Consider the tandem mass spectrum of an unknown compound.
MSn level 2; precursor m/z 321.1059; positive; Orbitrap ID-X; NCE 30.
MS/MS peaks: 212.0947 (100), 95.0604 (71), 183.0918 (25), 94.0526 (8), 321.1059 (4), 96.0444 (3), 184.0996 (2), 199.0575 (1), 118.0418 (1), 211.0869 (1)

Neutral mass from [M+H]+: 321.1059 - 1.0073 = 320.0986 Da.
37 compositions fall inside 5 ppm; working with C19H16N2OS (+0.9 ppm; RDBE 13).
Formulas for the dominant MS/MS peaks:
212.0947 C13H12N2O+, loss of C6H5S
183.0918 C12H11N2+, loss of C7H6OS
95.0604 C5H7N2+, loss of C14H10OS
94.0526 C5H6N2+, loss of C14H11OS
Substructure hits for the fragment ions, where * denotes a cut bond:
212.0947 *C(C(=O)Nc1ccncc1)c1ccccc1
95.0604 *Nc1ccncc1
94.0526 *Nc1ccncc1
What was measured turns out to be c1(NC(=O)C(Sc2ccccc2)c2ccccc2)ccncc1, i.e. C19H16N2OS.
